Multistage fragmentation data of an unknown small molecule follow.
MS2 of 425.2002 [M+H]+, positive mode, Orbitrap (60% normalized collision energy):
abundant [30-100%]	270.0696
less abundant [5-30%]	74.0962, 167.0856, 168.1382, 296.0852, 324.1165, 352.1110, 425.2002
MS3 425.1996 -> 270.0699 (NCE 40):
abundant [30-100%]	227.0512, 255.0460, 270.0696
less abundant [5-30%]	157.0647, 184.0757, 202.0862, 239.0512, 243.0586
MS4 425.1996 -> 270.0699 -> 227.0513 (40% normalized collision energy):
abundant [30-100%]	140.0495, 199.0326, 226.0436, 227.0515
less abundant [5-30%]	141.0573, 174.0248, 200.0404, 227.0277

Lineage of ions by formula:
C23H29N4O2S+ -(C9H17NO)-> C14H12N3OS+ -(C2H3O)-> C12H9N3S+
Formula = C23H28N4O2S
Smiles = CCN(CC)C(=O)C1CCN(c2nc3ccc(-c4cccc(OC)c4)nc3s2)CC1
Name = N,N-DIETHYL-1-[5-(3-METHOXYPHENYL)-[1,3]THIAZOLO[5,4-B]PYRIDIN-2-YL]PIPERIDINE-4-CARBOXAMIDE
